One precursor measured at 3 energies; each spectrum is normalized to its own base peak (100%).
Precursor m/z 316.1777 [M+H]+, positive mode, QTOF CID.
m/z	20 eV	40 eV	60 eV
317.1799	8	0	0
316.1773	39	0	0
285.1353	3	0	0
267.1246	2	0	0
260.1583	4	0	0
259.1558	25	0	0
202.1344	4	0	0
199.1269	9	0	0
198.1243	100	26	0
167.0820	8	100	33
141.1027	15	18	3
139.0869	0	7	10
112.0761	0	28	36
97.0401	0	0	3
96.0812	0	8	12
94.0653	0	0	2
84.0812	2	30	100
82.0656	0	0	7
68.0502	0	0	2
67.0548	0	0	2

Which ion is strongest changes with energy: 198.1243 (C9H16N3O2+) at the low end, 84.0812 (C5H10N+) at the high end.
{"fragments": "259.1558 C14H19N4O+; 198.1243 C9H16N3O2+; 167.0820 C8H11N2O2+; 141.1027 C7H13N2O+; 112.0761 C6H10NO+; 96.0812 C6H10N+; 84.0812 C5H10N+", "formula": "C16H21N5O2", "smiles": "CNC(=O)NCC(=O)N1CCCC1Cn1cnc2ccccc21"}
